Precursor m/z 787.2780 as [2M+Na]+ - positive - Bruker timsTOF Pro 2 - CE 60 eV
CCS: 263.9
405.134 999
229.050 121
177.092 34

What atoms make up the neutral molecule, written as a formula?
C20H19FN4O3
Interpreted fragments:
405.134 C20H19FN4NaO3+
Can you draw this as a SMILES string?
CCOc1ccc2c(c1)C(NC(=O)c1cn(-c3ccc(F)cc3)nn1)CCO2
